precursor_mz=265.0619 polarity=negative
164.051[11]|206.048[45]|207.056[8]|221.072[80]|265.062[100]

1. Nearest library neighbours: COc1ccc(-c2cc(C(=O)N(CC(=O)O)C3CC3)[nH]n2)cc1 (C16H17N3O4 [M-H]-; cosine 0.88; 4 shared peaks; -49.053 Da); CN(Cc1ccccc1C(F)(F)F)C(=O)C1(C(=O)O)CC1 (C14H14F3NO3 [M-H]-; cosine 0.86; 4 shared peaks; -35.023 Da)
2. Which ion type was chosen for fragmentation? [M-H]-
3. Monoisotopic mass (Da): 266.0703
4. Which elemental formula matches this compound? C12H11FN2O4
5. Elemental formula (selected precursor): C12H10FN2O4-
6. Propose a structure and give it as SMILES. CC1(c2ccc(F)cc2)NC(=O)N(CC(=O)O)C1=O
7. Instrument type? Orbitrap ID-X
8. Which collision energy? 20% (normalized)
